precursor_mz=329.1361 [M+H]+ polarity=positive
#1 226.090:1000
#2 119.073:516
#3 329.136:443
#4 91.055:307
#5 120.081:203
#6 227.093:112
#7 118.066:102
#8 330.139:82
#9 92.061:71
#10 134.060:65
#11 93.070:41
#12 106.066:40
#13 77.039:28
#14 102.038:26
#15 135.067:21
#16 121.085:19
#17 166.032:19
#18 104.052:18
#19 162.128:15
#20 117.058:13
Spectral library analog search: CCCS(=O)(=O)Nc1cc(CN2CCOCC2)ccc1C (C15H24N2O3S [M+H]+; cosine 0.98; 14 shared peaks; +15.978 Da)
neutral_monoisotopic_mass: 328.1279
Which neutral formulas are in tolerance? C15H24N2O2S2 (+2.8 ppm), C10H17ClN10O (+3.9 ppm), C14H26ClFO3S (+4.0 ppm), C11H22ClFN4O4 (-7.7 ppm); 57 CHNOPSFCl formulas within 10 ppm
MolecularFormula: C15H24N2O2S2
Top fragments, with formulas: 226.090 C11H16NO2S+, 119.073 C8H9N+, 91.055 C7H7+
Diagnostic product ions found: 91.055 = benzyl/tropylium; 77.039 = phenyl
Functional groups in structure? tertiary amine, aniline nitrogen, sulfonamide, thioether, benzene ring
Proposed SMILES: CCCS(=O)(=O)Nc1cc(CN2CCSCC2)ccc1C
MS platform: Bruker timsTOF Pro 2
Which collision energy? 20/40/60 eV combined
Collision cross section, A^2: 177.8
